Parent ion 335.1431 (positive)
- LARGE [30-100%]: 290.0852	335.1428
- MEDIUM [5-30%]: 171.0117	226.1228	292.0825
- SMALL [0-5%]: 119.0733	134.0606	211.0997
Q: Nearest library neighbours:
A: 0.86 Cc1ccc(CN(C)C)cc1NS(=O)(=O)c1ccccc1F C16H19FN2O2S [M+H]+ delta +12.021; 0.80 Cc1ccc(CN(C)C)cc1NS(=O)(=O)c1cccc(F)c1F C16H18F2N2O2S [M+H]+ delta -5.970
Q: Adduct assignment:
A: [M+H]+
Q: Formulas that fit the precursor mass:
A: C17H22N2O3S (+2.1 ppm), C16H27ClO3S (-3.4 ppm), C10H23FN2O9 (-8.8 ppm); 63 CHNOPSFCl formulas within 10 ppm
Q: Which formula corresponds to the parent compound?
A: C17H22N2O3S
Q: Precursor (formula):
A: C17H23N2O3S+
Q: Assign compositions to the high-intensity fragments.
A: 290.0852 C15H16NO3S+; 171.0117 C7H7O3S+; 119.0733 C8H9N+
Q: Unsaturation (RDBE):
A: 8
Q: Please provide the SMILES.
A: COc1ccc(S(=O)(=O)Nc2cc(CN(C)C)ccc2C)cc1
Q: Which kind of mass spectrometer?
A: Bruker timsTOF Pro 2
Q: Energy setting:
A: 20 eV
Q: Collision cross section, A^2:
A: 181.1
